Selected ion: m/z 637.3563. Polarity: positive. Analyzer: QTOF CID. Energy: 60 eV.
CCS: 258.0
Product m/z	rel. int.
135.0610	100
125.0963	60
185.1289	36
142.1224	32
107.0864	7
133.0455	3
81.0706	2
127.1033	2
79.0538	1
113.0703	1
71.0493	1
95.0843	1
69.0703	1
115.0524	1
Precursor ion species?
[2M+H]+
Formula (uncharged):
C18H23FN2O2
Structure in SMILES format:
CC1(C)C(NC(=O)NC2CCc3cc(F)ccc32)C2CCOC21
